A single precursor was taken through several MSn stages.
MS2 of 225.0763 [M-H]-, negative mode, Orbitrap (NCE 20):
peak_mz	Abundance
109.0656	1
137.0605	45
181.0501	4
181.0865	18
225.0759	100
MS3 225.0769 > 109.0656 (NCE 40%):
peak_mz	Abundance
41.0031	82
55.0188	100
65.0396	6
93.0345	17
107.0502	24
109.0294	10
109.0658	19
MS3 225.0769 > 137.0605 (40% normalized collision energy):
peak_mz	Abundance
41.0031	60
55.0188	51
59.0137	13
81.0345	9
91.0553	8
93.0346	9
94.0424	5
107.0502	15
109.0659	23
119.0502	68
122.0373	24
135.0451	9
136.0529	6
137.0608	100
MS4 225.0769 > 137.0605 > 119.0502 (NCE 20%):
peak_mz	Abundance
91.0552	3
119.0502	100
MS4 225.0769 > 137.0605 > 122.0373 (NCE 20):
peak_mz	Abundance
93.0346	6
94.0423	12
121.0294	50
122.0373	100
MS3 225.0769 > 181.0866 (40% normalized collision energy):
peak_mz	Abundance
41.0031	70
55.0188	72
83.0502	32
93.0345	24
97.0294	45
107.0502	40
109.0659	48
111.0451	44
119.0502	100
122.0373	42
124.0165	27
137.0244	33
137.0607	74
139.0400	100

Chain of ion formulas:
C11H13O5- -(C4H4O4)-> C7H9O-
C11H13O5- -(C3H4O3)-> C8H9O2- -(H2O)-> C8H7O-
C11H13O5- -(C3H4O3)-> C8H9O2- -(CH3)-> C7H6O2-
C11H13O5- -(CO2)-> C10H13O3-
1. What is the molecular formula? C11H14O5
2. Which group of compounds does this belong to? Pyranones and derivatives
3. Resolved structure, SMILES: Cc1c(O)c2c(oc1=O)C(C)(O)C(C)OC2
